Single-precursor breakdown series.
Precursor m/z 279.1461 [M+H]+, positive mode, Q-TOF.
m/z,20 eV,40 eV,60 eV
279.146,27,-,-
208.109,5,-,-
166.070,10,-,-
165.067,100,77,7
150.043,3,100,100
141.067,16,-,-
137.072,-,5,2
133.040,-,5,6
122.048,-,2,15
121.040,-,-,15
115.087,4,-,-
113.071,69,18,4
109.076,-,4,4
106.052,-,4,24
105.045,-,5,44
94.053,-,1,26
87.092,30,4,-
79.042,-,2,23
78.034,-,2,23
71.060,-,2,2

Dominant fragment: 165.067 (C8H9N2O2+) at low energy, 150.043 (C7H6N2O2+) at high energy.
{"fragments": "165.067 C8H9N2O2+, 150.043 C7H6N2O2+, 141.067 C6H9N2O2+, 122.048 C6H6N2O+, 121.040 C6H5N2O+, 113.071 C5H9N2O+, 106.052 C6H6N2+, 105.045 C6H5N2+", "formula": "C13H18N4O3", "smiles": "COc1ncc(C)cc1NC(=O)N1CCNC(=O)C1C"}
